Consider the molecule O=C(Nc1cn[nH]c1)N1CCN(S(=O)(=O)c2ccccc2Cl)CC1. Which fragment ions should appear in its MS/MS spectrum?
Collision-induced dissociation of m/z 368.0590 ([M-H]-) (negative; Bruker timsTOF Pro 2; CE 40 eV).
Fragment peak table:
m/z 77.967 35 [NO2S-] | 96.970 20 | 98.932 24 | 108.021 148 [C4H2N3O-] | 111.001 34 [C6H4Cl-] | 118.028 34 | 126.011 140 | 141.002 67 [C6H5O2S-] | 148.994 72 | 174.962 433 [C6H4ClO2S-] | 189.973 927 [C6H5ClNO2S-] | 259.032 1000 [C10H12ClN2O2S-] | 260.027 23 [C9H11ClN3O2S-].
CCS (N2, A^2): 181.8
